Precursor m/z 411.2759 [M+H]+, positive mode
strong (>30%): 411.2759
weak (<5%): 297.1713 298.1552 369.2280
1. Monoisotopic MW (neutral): 410.2682
2. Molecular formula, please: C24H34N4O2
3. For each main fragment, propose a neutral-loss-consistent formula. 298.1552 C17H20N3O2+
4. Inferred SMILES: CCCOc1nc2ccccc2nc1N1CCCC(C(=O)NC2CCCCC2C)C1
5. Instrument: Orbitrap ID-X
6. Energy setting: NCE 20
